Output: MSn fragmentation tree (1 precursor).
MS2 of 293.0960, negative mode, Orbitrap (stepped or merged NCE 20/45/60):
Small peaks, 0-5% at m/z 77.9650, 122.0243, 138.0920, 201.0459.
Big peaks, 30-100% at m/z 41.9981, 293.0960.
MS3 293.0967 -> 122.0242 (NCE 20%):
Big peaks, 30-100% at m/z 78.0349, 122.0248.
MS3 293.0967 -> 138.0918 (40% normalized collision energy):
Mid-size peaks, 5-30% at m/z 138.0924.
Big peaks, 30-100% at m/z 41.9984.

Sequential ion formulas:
C14H17N2O3S- -(C6H5NO2S)-> C8H12NO-
1. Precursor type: [M-H]-
2. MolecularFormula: C14H18N2O3S
3. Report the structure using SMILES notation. O=C(NS(=O)(=O)Cc1cccnc1)C1CCC2CC2C1
